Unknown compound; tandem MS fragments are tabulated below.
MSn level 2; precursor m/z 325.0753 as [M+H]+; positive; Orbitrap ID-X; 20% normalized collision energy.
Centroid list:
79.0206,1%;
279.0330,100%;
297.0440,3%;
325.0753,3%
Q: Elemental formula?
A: C15H14ClFN2O3
Q: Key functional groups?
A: ester, ketone, benzene ring, pyrazole, aryl fluoride, aryl chloride
Q: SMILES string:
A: CCOC(=O)c1nn(-c2ccc(F)cc2Cl)c(C)c1C(C)=O
